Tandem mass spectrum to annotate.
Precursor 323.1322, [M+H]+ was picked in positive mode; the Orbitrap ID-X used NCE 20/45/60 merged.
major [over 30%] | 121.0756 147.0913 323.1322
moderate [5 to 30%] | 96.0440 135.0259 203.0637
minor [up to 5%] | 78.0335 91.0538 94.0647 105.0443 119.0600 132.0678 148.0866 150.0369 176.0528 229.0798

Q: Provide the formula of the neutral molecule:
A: C18H18N4S
Q: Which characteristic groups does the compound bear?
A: aniline nitrogen, benzene ring, pyridine, piperazine, thiazole
Q: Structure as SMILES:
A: c1ccc(-c2csc(N3CCN(c4ccccn4)CC3)n2)cc1
